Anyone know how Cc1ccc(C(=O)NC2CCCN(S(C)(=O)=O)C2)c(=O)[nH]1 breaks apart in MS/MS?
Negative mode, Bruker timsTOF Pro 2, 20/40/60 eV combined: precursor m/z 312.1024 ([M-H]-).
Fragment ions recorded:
# minor
133.0405 151.0515
# intermediate
108.0463 177.0676 93.9972
# dominant
312.1032 234.1248
Ion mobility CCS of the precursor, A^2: 170.8
